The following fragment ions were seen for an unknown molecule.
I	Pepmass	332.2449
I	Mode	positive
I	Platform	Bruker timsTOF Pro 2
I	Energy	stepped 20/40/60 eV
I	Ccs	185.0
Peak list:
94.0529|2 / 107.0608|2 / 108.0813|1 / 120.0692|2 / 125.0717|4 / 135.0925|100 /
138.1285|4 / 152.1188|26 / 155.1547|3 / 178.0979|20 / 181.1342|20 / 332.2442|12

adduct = [M+H]+
formula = C18H29N5O
smiles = C=C(C)CN1CCC(NC(=O)NCc2cn3c(n2)CCCC3)CC1
